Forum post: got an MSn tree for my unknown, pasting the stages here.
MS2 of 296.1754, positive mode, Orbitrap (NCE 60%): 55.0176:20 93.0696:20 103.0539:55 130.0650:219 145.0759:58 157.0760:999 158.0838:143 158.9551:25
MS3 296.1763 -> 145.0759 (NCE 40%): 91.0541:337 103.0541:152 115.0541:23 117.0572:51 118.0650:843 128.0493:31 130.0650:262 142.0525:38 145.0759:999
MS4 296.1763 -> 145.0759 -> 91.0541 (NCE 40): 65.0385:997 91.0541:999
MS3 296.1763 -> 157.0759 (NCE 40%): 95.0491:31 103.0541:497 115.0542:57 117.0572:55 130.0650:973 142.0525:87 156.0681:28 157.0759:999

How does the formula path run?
C18H22N3O+ -(C9H13NO)-> C9H9N2+ -(C2H2N2)-> C7H7+
C18H22N3O+ -(C8H13NO)-> C10H9N2+
ADDUCT: [M+H]+
FORMULA: C18H21N3O
SMILES: O=C(NCc1ccc(-c2cnc[nH]2)cc1)C1CC12CCCC2
